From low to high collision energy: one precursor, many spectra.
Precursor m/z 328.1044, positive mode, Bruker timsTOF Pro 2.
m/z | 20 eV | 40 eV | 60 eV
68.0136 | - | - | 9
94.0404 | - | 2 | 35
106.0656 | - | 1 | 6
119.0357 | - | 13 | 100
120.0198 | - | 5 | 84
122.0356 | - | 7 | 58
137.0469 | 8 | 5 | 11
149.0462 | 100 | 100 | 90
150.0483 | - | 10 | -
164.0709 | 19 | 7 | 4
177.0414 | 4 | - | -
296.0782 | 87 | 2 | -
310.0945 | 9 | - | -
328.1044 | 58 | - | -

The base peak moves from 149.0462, C6H5N4O+, at the lowest energy to 119.0357, C5H3N4+, at the highest.
Question: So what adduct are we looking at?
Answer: [M+H]+
Question: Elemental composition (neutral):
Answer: C15H13N5O4
Question: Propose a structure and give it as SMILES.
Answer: COC(=O)c1cccc(NC(=O)Cn2[nH]cc3c(=O)ncnc2-3)c1
